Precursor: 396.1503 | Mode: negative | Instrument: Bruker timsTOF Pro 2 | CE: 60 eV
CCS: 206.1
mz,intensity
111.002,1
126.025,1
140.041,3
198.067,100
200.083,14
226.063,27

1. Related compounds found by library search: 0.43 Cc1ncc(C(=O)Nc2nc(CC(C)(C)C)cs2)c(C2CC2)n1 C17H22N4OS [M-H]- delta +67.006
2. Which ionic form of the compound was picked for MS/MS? [M-H]-
3. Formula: C20H23N5O2S
4. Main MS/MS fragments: 226.063 C12H8N3O2-, 200.083 C11H10N3O-, 198.067 C11H8N3O-
5. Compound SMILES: CCCc1nc(NC(=O)Cc2c(C)nc(-c3cccnc3)[nH]c2=O)sc1CC
